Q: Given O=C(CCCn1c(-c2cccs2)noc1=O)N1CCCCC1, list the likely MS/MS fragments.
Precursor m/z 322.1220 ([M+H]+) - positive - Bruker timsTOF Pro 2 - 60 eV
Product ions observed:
m/z 69.0704, intensità 31 <C5H9+>
m/z 86.0970, intensità 46 <C5H12N+>
m/z 95.9905, intensità 10
m/z 98.0063, intensità 28
m/z 110.0066, intensità 15
m/z 112.0762, intensità 57 <C6H10NO+>
m/z 123.0015, intensità 18 <C5H3N2S+>
m/z 124.0092, intensità 51 <C5H4N2S+>
m/z 136.0220, intensità 24
m/z 137.0196, intensità 11
m/z 154.1231, intensità 100 <C9H16NO+>
m/z 165.0484, intensità 17 <C8H9N2S+>
